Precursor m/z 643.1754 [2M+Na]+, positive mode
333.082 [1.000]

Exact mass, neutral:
310.0922
Formula:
C13H18N4OS2
Instrument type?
Bruker timsTOF Pro 2
Energy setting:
20 eV
Collision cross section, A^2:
239.6
